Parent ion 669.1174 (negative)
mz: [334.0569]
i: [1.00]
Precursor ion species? [2M-H]-. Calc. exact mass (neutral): 335.0628. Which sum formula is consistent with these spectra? C16H14FNO4S. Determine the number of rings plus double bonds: 10. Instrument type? Bruker timsTOF Pro 2. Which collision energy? 20 eV. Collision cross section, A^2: 230.8.
